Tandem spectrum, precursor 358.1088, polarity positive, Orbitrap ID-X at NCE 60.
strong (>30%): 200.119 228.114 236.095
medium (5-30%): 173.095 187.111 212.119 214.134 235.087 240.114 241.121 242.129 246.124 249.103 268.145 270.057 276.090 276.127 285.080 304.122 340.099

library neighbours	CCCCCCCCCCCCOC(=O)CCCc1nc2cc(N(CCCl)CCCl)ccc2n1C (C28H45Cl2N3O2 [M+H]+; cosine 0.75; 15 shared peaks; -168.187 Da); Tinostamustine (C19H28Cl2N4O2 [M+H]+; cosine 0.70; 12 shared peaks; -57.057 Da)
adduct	[M+H]+
neutral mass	357.1011
candidate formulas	C9H21Cl2N9S (-0.7 ppm), C16H21Cl2N3O2 (+1.2 ppm), C13H17FN5O4P (+3.7 ppm); 50 CHNOPSFCl formulas within 5 ppm
formula	C16H21Cl2N3O2
fragments	246.124 C13H16N3O2+, 240.114 C14H14N3O+, 236.095 C12H15ClN3+, 228.114 C13H14N3O+, 200.119 C12H14N3+
smiles	n1c(CCCC(=O)O)n(C)c2ccc(N(CCCl)CCCl)cc12
name	Bendamustine
